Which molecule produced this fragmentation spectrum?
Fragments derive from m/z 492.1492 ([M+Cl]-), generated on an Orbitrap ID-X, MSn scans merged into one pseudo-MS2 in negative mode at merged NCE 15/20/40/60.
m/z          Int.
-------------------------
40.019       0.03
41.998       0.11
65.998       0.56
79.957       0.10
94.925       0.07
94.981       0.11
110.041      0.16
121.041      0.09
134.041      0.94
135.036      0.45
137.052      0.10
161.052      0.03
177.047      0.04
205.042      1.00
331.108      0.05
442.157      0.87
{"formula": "C27H24FN3O3", "smiles": "COc1cc(=O)n(-c2ccc(F)cc2)nc1C(=O)NCCC(c1ccccc1)c1ccccc1"}
